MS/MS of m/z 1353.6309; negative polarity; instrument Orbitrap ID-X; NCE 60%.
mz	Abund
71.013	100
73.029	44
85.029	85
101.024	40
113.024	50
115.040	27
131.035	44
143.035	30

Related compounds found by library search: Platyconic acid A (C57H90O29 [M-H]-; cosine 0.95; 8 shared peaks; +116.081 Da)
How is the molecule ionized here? [M+HCOO]-
Based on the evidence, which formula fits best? C62H100O29
IHD? 13
Structural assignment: CC1OC(OC2C(OC(=O)C34CCC(C)(C)CC3C3=CCC5C6(C)CCC(OC7OC(COC8OCC(O)C(O)C8O)C(O)C(O)C7O)C(C)(C)C6CCC5(C)C3(C)CC4O)OCC(O)C2O)C(O)C(O)C1OC1OCC(O)C(OC2OCC(O)C(O)C2O)C1O
Title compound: Astersaponin F
